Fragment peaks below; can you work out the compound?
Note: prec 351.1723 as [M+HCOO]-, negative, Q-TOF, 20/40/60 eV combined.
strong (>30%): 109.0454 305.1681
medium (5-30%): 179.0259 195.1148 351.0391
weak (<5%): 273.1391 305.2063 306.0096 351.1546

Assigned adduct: [M+HCOO]-. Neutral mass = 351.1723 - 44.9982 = 306.1741 Da.
Of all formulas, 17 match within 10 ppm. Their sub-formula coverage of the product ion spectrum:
C17H23FN2O2 -0.8 ppm, 97%
C12H24ClFN6 +1.9 ppm, 93%
C10H23FN8S -3.1 ppm, 93%
Note: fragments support C17H23FN2O2 best. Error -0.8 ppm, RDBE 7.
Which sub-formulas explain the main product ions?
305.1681 C17H22FN2O2-, loss of formic acid from the adduct (CH2O2)
109.0454 C7H6F-, loss of C11H18N2O4
Matched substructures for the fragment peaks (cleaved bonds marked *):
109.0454 *Cc1cccc(F)c1
Result: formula C17H23FN2O2, SMILES O=C(Cc1cccc(F)c1)NC1CCCC1N1CCC(O)C1
